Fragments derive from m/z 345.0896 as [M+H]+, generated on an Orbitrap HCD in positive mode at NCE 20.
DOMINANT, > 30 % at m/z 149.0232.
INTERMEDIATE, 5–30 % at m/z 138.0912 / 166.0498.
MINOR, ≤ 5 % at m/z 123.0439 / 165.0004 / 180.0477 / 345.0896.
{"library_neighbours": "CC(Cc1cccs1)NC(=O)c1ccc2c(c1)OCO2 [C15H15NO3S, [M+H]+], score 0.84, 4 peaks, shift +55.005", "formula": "C17H16N2O4S", "precursor_ion": "C17H17N2O4S+", "fragments": "180.0477 C9H10NOS+; 166.0498 C8H8NO3+; 149.0232 C8H5O3+; 138.0912 C8H12NO+", "name": "N-[(2-hydroxy-3,5-dimethylphenyl)carbamothioyl]-1,3-benzodioxole-5-carboxamide", "smiles": "Cc1cc(C)c(O)c(NC(=S)NC(=O)c2ccc3c(c2)OCO3)c1"}
